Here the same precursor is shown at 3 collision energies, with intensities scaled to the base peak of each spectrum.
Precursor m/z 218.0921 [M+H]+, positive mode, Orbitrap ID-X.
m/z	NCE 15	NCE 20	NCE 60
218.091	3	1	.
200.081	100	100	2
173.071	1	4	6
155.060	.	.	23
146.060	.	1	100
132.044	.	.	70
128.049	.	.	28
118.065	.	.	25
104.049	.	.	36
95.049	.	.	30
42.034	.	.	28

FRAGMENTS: 200.081 C11H10N3O+; 155.060 C10H7N2+
FORMULA: C11H11N3O2
SMILES: Cn1cc(Nc2ccccc2)c(C(=O)O)n1
